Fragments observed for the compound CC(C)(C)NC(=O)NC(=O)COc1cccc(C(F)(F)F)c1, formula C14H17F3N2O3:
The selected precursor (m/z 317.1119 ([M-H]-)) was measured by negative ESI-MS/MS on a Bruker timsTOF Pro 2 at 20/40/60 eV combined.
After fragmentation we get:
(120.0268 m/z, 25) (121.0097 m/z, 87) (141.0151 m/z, 30) (155.0833 m/z, 25) (160.0380 m/z, 598) (161.0218 m/z, 999)
(218.0432 m/z, 504) (317.1107 m/z, 55)
CCS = 174.8
